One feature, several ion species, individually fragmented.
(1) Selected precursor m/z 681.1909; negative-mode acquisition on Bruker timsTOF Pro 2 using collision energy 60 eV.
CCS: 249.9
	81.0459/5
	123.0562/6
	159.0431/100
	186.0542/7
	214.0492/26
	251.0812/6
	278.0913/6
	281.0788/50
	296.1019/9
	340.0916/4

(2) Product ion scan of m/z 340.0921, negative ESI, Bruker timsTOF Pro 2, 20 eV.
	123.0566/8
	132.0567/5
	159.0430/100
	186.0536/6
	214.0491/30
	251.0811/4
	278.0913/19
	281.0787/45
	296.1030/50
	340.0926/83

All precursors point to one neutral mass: 341.0991 from 681.1909 as [2M-H]-, 341.0994 from 340.0921 as [M-H]-.
Candidate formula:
C15H14F3N3O3
What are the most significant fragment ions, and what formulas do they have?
from the [M-H]- precursor, 296.1030 C14H13F3N3O-; 278.0913 C14H11F3N3-; 214.0491 C10H7F3NO-; 159.0430 C8H6F3-; 123.0566 C6H7N2O-
Best-matching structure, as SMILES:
Cn1nccc1C(=O)N(CC(=O)O)Cc1ccc(C(F)(F)F)cc1
Name:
2-[1-(1-methyl-1H-pyrazol-5-yl)-N-{[4-(trifluoromethyl)phenyl]methyl}formamido]acetic acid
